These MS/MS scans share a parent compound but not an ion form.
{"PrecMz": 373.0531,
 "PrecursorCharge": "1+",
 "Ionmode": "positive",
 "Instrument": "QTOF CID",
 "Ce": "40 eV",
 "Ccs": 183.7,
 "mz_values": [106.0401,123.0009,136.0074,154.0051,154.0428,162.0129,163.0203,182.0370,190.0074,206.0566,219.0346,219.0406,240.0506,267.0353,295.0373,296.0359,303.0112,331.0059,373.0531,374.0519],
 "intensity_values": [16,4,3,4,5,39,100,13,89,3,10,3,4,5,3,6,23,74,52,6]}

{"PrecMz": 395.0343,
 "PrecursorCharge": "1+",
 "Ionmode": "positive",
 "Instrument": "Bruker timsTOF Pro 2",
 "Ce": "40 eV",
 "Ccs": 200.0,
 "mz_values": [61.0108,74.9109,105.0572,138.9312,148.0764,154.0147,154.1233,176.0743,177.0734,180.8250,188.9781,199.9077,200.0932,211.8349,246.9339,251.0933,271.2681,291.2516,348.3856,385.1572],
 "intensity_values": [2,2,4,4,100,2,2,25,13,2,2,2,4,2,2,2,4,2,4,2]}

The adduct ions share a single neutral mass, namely 372.0458 from 373.0531 as [M+H]+, 372.0451 from 395.0343 as [M+Na]+.
Question: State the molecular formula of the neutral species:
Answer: C17H13ClN4O2S
Question: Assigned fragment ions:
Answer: from the [M+Na]+ precursor, 148.0764 C9H10NO+; 105.0572 C7H7N+
Question: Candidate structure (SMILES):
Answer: c1ccnc(-c2ncc(C(=O)N3CC(C)Oc4c(Cl)cccc43)s2)n1
